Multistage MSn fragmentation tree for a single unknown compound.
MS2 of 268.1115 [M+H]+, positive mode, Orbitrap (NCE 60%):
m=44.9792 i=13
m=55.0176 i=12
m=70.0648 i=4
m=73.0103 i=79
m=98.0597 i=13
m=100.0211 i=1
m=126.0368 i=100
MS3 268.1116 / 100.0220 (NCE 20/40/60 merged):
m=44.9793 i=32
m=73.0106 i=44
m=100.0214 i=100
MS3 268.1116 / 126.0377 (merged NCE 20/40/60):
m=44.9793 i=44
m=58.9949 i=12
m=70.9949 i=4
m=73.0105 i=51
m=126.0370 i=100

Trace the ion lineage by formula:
C12H18N3O2S+, minus C8H12N2O2 gives C4H6NS+
C12H18N3O2S+, minus C6H10N2O2 gives C6H8NS+
- What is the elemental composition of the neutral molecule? C12H17N3O2S
- Top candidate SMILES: Cc1cnc(C(C)NC(=O)C2CCCC(=O)N2)s1
